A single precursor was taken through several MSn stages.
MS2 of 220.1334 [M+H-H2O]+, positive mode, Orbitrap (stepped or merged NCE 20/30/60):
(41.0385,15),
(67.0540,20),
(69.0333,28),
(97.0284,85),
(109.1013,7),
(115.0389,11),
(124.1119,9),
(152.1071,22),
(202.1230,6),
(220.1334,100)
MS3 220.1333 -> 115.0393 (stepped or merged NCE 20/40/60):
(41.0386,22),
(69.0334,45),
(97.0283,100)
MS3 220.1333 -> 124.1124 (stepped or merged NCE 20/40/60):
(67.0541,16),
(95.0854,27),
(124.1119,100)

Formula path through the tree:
C13H18NO2+ -(C5H4O2)-> C8H14N+
1. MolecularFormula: C13H19NO3
2. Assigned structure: O=C(O)C1(C(=O)N2CC3CCCCC3C2)CC1
